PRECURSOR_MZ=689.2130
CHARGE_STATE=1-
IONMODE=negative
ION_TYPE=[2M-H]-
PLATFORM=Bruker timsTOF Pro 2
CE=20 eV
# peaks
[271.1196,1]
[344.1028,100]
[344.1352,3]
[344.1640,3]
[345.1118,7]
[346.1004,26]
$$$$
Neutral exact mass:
345.1105
Formula:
C15H16ClN7O
